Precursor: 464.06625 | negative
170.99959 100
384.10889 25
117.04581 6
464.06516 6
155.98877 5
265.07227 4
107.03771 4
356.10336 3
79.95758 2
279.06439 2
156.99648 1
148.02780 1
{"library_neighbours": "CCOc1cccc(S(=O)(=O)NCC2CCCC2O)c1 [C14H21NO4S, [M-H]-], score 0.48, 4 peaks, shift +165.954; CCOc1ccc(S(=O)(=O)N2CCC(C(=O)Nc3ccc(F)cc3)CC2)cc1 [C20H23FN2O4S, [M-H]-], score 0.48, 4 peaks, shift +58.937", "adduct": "[M-H]-", "candidate_formulas": "C13H20Cl2F3N7O2S (+1.5 ppm), C21H15N5O6S (-1.7 ppm), C24H14ClF6N (+3.5 ppm); 191 CHNOPSFCl formulas within 5 ppm", "formula": "C21H15N5O6S", "smiles": "O=c1c(N=Nc2ccc(S(=O)(=O)O)cc2)c(-c2ccc([N+](=O)[O-])cc2)[nH]n1-c1ccccc1", "name": "PHPS1", "instrument": "Orbitrap ID-X", "collision_energy": "NCE 45"}
